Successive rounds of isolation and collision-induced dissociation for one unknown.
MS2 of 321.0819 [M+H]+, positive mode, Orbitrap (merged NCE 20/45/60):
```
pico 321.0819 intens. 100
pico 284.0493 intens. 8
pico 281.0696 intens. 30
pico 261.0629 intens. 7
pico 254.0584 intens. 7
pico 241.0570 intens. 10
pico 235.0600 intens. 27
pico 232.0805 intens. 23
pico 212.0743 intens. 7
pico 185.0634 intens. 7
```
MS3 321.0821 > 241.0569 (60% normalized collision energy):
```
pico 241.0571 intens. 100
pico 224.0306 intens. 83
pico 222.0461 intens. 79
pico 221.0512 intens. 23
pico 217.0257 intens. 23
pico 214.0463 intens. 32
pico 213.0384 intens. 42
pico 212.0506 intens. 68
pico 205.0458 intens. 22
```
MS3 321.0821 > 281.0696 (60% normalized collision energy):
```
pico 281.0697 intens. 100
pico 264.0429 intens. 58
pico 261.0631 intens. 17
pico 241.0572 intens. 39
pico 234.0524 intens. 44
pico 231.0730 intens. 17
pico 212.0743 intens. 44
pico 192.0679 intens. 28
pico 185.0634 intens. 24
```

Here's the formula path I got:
C14H11F6N2+ -(F2H2)-> C14H9F4N2+
FORMULA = C14H10F6N2
SMILES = c1cc(N)cc(C(F)(F)F)c1-c1ccc(N)cc1C(F)(F)F
